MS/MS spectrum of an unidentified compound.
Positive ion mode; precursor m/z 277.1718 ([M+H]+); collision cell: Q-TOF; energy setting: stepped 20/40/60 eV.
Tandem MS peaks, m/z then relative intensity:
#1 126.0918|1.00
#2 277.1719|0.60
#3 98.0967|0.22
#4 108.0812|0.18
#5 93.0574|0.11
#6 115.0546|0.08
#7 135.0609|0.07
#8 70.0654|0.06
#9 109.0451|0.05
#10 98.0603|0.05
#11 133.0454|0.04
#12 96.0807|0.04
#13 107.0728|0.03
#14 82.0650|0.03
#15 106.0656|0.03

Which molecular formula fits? C16H21FN2O. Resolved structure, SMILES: c1(C2CC2NC(=O)C2CCN(C)CC2)cccc(F)c1.
